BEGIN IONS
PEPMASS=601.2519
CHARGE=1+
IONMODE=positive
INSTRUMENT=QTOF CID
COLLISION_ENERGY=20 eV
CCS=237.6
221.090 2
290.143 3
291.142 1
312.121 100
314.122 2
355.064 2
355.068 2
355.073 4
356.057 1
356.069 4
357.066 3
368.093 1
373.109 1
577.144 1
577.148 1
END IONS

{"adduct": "[2M+Na]+", "formula": "C16H19NO4"}
